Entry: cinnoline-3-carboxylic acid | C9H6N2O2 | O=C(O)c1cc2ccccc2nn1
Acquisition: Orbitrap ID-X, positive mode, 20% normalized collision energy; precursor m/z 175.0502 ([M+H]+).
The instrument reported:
peakList = [(129.033, 15), (129.045, 3, "C8H5N2+"), (147.055, 4, "C8H7N2O+"), (175.050, 100, "C9H7N2O2+")]
